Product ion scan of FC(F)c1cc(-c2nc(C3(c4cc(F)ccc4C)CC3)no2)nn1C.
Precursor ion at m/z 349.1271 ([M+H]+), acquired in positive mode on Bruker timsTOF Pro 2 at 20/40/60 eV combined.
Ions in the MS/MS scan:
81.0456 : 3; 109.0453 : 13 (C7H6F+); 134.0526 : 3; 149.0760 : 9 (C10H10F+); 159.0371 : 100; 192.0824 : 3; 349.1275 : 7 (C17H16F3N4O+)
CCS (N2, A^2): 178.4
